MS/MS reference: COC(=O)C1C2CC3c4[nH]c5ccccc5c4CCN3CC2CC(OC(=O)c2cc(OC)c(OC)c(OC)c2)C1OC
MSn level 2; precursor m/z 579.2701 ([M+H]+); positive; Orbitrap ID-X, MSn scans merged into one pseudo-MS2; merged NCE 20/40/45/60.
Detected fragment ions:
- intense (30-100%): 195.065,144.081,117.070,115.054
- moderate (5-30%): 579.270,236.129,152.047,151.039,91.054,89.038,63.023,53.039
